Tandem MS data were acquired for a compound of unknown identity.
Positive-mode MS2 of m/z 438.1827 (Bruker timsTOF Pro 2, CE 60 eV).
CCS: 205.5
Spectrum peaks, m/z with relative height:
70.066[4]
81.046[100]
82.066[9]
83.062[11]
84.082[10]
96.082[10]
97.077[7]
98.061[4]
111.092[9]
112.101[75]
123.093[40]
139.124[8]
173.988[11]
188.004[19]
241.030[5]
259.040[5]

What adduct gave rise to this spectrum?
[M+H]+
From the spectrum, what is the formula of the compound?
C21H29Cl2N5O
Connectivity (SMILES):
CC(C(=O)Nc1cc(Cl)ccc1Cl)N1CCCN(Cc2nccn2C(C)C)CC1
